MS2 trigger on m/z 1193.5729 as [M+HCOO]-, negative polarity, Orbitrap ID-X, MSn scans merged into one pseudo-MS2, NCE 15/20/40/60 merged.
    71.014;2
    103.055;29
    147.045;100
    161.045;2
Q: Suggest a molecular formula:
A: C59H88O22
Q: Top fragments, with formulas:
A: 147.045 C9H7O2-, 103.055 C8H7-
Q: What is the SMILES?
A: COC1CC(OC2CCC3(C)C(=CCC4C3C(OC(C)=O)C(OC(=O)C=Cc3ccccc3)C3(C)C(C(C)O)CCC43O)C2)OC(C)C1OC1CC(OC)C(OC2OC(C)C(OC3OC(CO)C(O)C(O)C3O)C(OC)C2O)C(C)O1
